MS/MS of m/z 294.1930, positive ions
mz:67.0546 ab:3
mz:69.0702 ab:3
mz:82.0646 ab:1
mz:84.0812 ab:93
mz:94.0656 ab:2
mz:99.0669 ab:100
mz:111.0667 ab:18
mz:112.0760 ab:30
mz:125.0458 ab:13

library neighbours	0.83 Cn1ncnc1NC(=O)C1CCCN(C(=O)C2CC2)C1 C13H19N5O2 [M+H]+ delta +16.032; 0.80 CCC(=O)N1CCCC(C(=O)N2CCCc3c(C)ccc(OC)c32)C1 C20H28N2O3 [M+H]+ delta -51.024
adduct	[M+H]+
candidate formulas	C14H23N5O2 (+1.9 ppm), C14H31NOS2 (+3.5 ppm), C12H28N3O3P (-3.8 ppm), C11H27N5O2S (-9.6 ppm); 8 CHNOPSFCl formulas within 10 ppm
formula	C14H23N5O2
rdbe	6
smiles	CCC(C)C(=O)N1CCCC(C(=O)Nc2ncnn2C)C1
instrument	Bruker timsTOF Pro 2
collision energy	60 eV
ccs	164.5
